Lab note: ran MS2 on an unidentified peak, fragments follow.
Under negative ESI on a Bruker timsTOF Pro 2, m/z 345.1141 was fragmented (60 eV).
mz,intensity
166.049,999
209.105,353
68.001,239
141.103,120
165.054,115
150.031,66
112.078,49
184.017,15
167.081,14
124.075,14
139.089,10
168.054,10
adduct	[M-H]-
formula	C15H18N6O2S
smiles	CC(C)C1C(=O)NCCN1C(=O)Nc1nnc(-c2ccccn2)s1
